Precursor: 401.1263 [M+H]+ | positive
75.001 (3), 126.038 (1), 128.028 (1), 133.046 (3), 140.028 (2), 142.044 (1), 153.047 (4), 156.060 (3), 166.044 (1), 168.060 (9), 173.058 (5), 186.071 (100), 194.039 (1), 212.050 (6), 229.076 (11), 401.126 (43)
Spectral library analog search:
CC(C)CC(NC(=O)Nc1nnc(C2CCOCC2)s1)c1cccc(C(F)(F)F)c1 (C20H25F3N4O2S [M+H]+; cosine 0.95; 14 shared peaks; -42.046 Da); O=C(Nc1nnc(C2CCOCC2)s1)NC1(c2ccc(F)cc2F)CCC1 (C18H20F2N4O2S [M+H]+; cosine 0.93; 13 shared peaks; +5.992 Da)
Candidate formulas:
C17H19F3N4O2S (+2.4 ppm), C15H16N10O2S (+3.0 ppm), C15H21FN6O2S2 (+9.7 ppm); 183 CHNOPSFCl formulas within 10 ppm
Molecular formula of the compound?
C17H19F3N4O2S
Fragment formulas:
173.058 C9H8F3+
Structural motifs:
urea; benzene ring; trifluoromethyl
Compound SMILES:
CC(NC(=O)Nc1nnc(C2CCOCC2)s1)c1cccc(C(F)(F)F)c1
Instrument:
Bruker timsTOF Pro 2
Collision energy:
20/40/60 eV combined
CCS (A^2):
194.4
